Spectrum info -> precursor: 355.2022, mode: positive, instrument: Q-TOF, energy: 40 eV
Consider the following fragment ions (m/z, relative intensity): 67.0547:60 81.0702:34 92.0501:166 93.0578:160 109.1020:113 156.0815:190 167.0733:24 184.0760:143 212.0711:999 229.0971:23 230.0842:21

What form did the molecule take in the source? [M+H]+
Candidate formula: C21H26N2O3
Functional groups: amide; benzene ring; pyridine
Enter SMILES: CC(C)C1CC(NC(=O)c2cccc(OCc3cccnc3)c2)CCO1
